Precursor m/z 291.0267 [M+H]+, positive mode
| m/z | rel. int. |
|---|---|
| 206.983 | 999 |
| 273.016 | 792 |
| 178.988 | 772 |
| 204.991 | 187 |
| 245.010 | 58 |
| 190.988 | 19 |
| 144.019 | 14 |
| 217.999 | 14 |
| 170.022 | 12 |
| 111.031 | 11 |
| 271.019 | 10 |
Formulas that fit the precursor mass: C6H7F4N4O3P (+0.8 ppm), C9H11Cl2F3N2O (-2.2 ppm), C10H6ClF3N4O (+4.1 ppm); 68 CHNOPSFCl formulas within 10 ppm
Assigned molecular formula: C10H6ClF3N4O
What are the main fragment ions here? 273.016 C10H5ClF3N4+; 206.983 C8H3ClF3O+; 178.988 C7H3ClF3+
Elucidated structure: O=C(Nc1nnc[nH]1)c1cc(Cl)cc(C(F)(F)F)c1
MS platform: Bruker timsTOF Pro 2
Collision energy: 40 eV
